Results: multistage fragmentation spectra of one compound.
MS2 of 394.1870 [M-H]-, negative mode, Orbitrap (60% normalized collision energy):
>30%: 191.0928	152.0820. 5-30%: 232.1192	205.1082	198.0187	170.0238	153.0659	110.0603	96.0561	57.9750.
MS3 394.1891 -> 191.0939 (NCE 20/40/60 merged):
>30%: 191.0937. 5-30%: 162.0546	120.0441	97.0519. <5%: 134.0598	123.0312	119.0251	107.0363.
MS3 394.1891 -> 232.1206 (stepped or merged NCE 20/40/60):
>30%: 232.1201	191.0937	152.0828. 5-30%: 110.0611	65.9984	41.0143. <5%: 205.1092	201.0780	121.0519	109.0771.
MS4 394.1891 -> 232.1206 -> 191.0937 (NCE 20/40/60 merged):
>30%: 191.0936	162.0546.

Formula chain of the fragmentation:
C21H24N5O3- -(C12H13NO2)-> C9H11N4O-
C21H24N5O3- -(C10H10O2)-> C11H14N5O- -(C2H3N)-> C9H11N4O-
FORMULA	C21H25N5O3
SMILES	CCCc1cc(=O)nc(-n2nc(C)cc2NC(=O)CCc2ccc(OC)cc2)[nH]1
